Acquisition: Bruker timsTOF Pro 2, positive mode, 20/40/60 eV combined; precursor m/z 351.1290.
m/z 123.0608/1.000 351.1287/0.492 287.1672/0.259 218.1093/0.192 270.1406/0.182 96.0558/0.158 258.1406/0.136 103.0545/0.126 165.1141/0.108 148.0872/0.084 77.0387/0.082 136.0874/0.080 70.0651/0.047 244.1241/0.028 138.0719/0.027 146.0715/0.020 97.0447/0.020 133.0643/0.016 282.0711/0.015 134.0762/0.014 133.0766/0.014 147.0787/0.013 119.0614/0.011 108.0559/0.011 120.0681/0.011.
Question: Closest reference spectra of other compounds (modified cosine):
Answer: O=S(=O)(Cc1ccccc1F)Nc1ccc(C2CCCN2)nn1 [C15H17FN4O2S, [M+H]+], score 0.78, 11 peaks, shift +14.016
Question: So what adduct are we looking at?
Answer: [M+H]+
Question: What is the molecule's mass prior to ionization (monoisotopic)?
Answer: 350.1213
Question: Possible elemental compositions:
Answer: C16H19FN4O2S (+1.3 ppm), C11H14N10O4 (+5.1 ppm), C23H20ClF (-5.8 ppm); 92 CHNOPSFCl formulas within 10 ppm
Question: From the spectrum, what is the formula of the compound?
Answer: C16H19FN4O2S
Question: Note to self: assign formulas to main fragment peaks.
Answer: 148.0872 C8H10N3+, 136.0874 C7H10N3+, 123.0608 C8H8F+, 103.0545 C8H7+, 96.0558 C4H6N3+, 77.0387 C6H5+, 70.0651 C4H8N+
Question: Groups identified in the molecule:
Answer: secondary amine; sulfonamide; benzene ring; pyrrolidine; aryl fluoride
Question: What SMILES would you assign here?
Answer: n1nc(C2CCCN2)ccc1NS(=O)(=O)Cc1ccc(C)cc1F
